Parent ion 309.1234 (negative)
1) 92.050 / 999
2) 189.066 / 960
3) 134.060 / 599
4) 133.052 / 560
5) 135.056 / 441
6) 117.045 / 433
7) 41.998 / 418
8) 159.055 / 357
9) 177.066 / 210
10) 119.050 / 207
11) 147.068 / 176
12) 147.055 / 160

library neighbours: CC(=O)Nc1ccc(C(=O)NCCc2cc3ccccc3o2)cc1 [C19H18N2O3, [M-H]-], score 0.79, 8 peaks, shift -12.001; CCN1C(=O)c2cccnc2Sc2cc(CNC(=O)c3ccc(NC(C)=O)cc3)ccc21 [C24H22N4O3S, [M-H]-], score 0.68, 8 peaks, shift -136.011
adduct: [M-H]-
formula: C18H18N2O3
precursor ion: C18H17N2O3-
fragments: 189.066 C10H9N2O2-, 134.060 C8H8NO-, 92.050 C6H6N-
diagnostic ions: 41.998 = cyanate
rdbe: 11
smiles: CC(=O)Nc1ccc(C(=O)NCC2COc3ccccc32)cc1
instrument: Orbitrap ID-X
collision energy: NCE 60%
